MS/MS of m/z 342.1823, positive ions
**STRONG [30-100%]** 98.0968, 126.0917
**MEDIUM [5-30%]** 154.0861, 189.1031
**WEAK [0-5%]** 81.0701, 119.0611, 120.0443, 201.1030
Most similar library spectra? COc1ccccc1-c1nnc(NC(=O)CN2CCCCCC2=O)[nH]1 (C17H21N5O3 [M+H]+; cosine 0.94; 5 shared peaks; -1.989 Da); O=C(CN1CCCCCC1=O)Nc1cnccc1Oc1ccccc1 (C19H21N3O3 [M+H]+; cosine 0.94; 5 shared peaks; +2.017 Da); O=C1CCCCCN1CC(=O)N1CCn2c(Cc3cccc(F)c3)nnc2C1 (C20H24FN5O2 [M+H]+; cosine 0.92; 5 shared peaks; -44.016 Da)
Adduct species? [M+H]+
Neutral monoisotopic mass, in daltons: 341.1739
Which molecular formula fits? C19H23N3O3
Assigned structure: c1cc(-c2nc(C)c(C)o2)ccc1NC(=O)CN1CCCCCC1=O
Instrument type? Bruker timsTOF Pro 2
Which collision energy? 40 eV
Collision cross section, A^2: 192.2
